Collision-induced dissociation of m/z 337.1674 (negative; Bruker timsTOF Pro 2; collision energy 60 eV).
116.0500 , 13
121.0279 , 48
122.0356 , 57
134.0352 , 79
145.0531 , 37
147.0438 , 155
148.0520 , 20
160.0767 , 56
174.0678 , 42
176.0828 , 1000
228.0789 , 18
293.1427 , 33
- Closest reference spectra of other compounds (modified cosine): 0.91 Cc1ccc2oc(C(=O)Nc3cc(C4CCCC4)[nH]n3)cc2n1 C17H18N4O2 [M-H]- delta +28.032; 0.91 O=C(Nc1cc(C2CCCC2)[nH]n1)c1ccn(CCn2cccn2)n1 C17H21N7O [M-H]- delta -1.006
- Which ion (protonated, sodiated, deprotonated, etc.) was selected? [M-H]-
- What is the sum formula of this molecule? C19H22N4O2
- What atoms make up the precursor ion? C19H21N4O2-
- Please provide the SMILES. CN1C(=O)CCc2cc(C(=O)Nc3cc(C4CCCC4)[nH]n3)ccc21
- Name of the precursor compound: N-(5-cyclopentyl-1H-pyrazol-3-yl)-1-methyl-2-oxo-1,2,3,4-tetrahydroquinoline-6-carboxamide
